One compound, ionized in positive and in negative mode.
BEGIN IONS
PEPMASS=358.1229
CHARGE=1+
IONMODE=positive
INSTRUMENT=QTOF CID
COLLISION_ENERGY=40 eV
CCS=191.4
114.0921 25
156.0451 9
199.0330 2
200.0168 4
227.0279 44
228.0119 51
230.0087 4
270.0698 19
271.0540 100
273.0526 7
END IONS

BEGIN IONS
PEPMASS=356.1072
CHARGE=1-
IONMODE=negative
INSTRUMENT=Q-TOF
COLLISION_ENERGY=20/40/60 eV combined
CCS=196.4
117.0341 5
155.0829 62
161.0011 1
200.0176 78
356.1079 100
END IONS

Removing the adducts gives 357.1156 from 358.1229 as [M+H]+; 357.1145 from 356.1072 as [M-H]-.
{"formula": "C18H19N3O3S", "fragments": "from the [M-H]- precursor, 200.0176 C11H6NOS-, 155.0829 C7H11N2O2-, 117.0341 C8H5O-", "name": "N-(2-{[2-(1-benzofuran-2-yl)-1,3-thiazol-4-yl]formamido}ethyl)-2-methylpropanamide", "smiles": "CC(C)C(=O)NCCNC(=O)c1csc(-c2cc3ccccc3o2)n1"}
